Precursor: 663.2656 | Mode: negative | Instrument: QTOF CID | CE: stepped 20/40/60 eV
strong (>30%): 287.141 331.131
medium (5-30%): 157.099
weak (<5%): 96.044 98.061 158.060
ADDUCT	[2M-H]-
FORMULA	C17H20N2O5
FRAGMENTS	331.131 C17H19N2O5-, 287.141 C16H19N2O3-, 157.099 C7H13N2O2-
GROUPS	carboxylic acid, amide, tertiary amine, benzene ring, morpholine, furan
SMILES	CC(=O)NCC1CN(Cc2ccc3oc(C(=O)O)cc3c2)CCO1
NAME	5-{[2-(acetamidomethyl)morpholin-4-yl]methyl}-1-benzofuran-2-carboxylic acid
